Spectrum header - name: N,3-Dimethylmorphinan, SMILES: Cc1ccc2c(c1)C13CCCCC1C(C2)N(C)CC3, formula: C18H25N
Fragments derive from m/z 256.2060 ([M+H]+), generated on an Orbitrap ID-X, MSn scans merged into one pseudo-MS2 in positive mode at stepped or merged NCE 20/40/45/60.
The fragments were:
128.0619,22
131.0854,37
143.0854,27
152.0619,42
153.0697,23
155.0854,67
197.1324,46
256.2057,100
